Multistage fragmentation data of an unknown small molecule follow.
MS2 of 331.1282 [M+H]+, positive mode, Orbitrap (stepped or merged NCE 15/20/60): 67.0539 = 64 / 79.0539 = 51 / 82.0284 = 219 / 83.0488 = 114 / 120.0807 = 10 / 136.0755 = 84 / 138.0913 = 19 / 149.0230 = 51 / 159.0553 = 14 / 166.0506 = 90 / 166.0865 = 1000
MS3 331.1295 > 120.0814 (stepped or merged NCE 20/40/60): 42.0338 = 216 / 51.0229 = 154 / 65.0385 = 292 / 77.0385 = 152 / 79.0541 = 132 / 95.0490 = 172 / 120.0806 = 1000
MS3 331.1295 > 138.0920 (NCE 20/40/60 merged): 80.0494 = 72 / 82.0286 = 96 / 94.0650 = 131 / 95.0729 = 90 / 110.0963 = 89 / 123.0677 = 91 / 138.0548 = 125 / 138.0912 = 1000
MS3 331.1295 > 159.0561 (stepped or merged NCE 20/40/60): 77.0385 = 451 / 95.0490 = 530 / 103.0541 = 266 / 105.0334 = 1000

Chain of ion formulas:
C17H19N2O5+ -(C9H9NO5)-> C8H10N+
C17H19N2O5+ -(C9H7NO4)-> C8H12NO+
C17H19N2O5+ -(C8H12O4)-> C9H7N2O+
FORMULA: C17H18N2O5
SMILES: Cc1cc(C2(NC(=O)c3cccc(C(=O)O)c3)CCOCC2)on1
NAME: 3-{[4-(3-methyl-1,2-oxazol-5-yl)oxan-4-yl]carbamoyl}benzoic acid
